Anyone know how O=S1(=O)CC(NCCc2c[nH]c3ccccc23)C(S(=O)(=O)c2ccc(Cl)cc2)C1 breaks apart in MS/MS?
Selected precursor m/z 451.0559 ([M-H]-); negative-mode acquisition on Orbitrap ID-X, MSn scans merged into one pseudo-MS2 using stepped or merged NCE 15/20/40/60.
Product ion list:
<peaks>
x:63.962, relInt:10
x:78.985, relInt:9
x:111.000, relInt:72
x:126.995, relInt:8
x:129.058, relInt:6
x:174.962, relInt:100
x:185.107, relInt:67
x:200.977, relInt:8
</peaks>
